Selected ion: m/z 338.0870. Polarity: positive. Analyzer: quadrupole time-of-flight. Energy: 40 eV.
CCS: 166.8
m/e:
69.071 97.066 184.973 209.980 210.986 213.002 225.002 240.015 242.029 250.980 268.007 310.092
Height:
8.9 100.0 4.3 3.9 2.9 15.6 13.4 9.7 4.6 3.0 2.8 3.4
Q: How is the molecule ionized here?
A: [M+H]+
Q: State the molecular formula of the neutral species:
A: C15H20BrN3O
Q: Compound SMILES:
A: CCC1(C(=O)N2CCCC(c3ncc(Br)cn3)C2)CC1
Q: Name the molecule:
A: 5-bromo-2-[1-(1-ethylcyclopropanecarbonyl)piperidin-3-yl]pyrimidine
